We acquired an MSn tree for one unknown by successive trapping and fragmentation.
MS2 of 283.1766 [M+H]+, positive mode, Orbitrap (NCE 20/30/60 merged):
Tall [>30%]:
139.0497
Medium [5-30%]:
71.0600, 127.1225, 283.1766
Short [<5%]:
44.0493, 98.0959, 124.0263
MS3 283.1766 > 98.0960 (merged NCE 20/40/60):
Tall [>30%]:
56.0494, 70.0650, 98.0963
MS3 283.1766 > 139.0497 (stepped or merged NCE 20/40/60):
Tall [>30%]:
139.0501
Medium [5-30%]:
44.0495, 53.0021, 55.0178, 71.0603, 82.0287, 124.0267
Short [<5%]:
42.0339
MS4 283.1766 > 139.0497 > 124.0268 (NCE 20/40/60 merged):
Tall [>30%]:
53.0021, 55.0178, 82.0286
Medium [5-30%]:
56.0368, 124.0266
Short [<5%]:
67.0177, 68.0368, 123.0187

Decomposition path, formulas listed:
C13H23N4O3+ -(C7H11N3O3)-> C6H12N+
C13H23N4O3+ -(C7H16N2O)-> C6H7N2O2+ -(CH3)-> C5H4N2O2+
Formula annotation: C13H22N4O3. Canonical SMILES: COc1nn(C)cc1C(=O)N1CCN(CC(C)O)CC1.
